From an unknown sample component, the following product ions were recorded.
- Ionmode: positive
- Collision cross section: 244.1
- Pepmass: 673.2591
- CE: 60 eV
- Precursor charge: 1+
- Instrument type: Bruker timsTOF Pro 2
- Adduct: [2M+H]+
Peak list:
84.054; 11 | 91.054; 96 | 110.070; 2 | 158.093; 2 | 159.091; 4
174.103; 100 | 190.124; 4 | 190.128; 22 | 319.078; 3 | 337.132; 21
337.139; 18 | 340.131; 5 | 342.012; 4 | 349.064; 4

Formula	C15H20N4O3S
Groups	methoxy, sulfonamide, benzene ring, pyrrolidine
Smiles	COC1CC(c2nncn2C)N(S(=O)(=O)Cc2ccccc2)C1
